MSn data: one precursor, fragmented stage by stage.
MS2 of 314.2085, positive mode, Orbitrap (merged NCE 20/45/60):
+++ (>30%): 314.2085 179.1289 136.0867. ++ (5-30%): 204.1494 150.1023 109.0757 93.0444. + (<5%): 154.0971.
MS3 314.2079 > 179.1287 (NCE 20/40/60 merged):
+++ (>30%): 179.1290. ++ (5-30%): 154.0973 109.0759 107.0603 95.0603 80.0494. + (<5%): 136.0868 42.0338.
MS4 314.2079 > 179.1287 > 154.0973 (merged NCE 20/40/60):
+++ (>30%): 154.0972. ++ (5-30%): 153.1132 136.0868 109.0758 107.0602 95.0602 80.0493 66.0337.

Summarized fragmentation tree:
C16H24N7+ -(C7H9N3)-> C9H15N4+
{"adduct": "[M+H]+", "formula": "C16H23N7", "name": "N,N,6-trimethyl-2-[4-(3-methylpyrazin-2-yl)piperazin-1-yl]pyrimidin-4-amine", "smiles": "c1(N2CCN(c3nc(C)cc(N(C)C)n3)CC2)nccnc1C"}
